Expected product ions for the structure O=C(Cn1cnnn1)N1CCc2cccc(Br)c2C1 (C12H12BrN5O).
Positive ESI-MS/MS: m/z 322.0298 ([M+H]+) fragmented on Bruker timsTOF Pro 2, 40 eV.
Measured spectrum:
strong (>30%): 116.0626 [C9H8+] 207.9758 [C9H7BrN+] 209.9919 [C9H9BrN+] 224.0074 [C10H11BrN+]
medium (5-30%): 115.0548 [C9H7+] 130.0658 [C9H8N+] 131.0728 [C9H9N+] 182.9808 [C8H8Br+]
Collision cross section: 169.8
